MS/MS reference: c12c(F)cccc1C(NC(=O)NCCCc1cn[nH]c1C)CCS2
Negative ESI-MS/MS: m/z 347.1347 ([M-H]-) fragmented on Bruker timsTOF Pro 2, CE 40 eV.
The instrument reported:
DOMINANT, >30% | 182.0445	154.0130	127.0028
INTERMEDIATE, 5-30% | 151.9975
MINOR, <5% | 106.9967	155.0209	138.1037	164.0813
CCS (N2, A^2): 178.7
